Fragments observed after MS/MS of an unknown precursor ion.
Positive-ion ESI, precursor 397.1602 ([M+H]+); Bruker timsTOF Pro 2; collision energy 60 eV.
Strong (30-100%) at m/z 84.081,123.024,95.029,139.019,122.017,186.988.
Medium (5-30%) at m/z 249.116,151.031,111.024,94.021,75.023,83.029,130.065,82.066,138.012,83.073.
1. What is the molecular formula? C19H25FN2O4S
2. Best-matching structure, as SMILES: O=C(c1ccc(F)c(S(=O)(=O)N2CCCCC2)c1)N1CCC2(CCOC2)C1
3. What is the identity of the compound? 7-[4-fluoro-3-(piperidine-1-sulfonyl)benzoyl]-2-oxa-7-azaspiro[4.4]nonane
